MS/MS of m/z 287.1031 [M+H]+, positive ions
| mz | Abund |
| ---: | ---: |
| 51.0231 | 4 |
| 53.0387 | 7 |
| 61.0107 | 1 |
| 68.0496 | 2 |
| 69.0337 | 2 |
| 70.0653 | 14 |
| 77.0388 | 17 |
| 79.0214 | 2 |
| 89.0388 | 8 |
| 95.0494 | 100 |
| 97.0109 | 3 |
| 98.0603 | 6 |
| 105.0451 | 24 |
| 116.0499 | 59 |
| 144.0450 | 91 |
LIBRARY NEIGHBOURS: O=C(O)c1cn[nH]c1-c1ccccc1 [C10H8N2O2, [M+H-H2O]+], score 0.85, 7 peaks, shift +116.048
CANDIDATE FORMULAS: C15H14N2O4 (+1.6 ppm), C9H20Cl2N4O2 (-1.8 ppm), C11H21F2O2PS (-3.4 ppm), C18H13F3 (-3.9 ppm), C12H21ClF2OS (-4.0 ppm); 19 CHNOPSFCl formulas within 5 ppm
FORMULA: C15H14N2O4
FRAGMENTS: 144.0450 C9H6NO+; 116.0499 C8H6N+; 105.0451 C6H5N2+
GROUPS: carboxylic acid, amide, benzene ring, pyrrolidine
SMILES: O=C(O)C1CCN(C(=O)c2cc(-c3ccccc3)no2)C1
INSTRUMENT: Orbitrap ID-X
COLLISION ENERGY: NCE 60
